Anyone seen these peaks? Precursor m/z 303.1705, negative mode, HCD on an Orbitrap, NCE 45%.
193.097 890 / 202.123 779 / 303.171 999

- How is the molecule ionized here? [M-H]-
- Which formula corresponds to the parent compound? C17H24N2O3
- Anyone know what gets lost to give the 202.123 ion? C4H7NO2
- What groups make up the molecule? amide, methoxy, benzene ring
- Which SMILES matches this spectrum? COCCNC(=O)c1cccc(NC(=O)C2CCCCC2)c1
